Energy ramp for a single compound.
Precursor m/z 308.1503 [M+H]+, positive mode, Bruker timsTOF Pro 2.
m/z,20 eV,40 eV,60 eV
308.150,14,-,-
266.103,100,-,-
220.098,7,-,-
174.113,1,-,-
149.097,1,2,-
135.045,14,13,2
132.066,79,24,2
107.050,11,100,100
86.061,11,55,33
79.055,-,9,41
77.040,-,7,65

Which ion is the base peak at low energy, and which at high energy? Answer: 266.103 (C13H16NO5+) and 107.050 (C7H7O+), respectively.
1. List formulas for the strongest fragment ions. 266.103 C13H16NO5+, 135.045 C8H7O2+, 132.066 C5H10NO3+, 107.050 C7H7O+, 86.061 C4H8NO+, 79.055 C6H7+, 77.040 C6H5+
2. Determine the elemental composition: C16H21NO5
3. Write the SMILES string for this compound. CC(C)Oc1ccccc1CC(=O)N1CCOC(C(=O)O)C1
4. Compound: 4-{2-[2-(propan-2-yloxy)phenyl]acetyl}morpholine-2-carboxylic acid
